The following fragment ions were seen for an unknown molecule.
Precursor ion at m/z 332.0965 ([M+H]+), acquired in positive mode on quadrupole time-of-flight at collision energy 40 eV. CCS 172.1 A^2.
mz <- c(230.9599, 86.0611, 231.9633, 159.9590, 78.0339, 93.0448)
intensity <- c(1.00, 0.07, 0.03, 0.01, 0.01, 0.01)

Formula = C14H18FNO5S
Smiles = COCC1(C(=O)O)CCCN1S(=O)(=O)Cc1ccccc1F
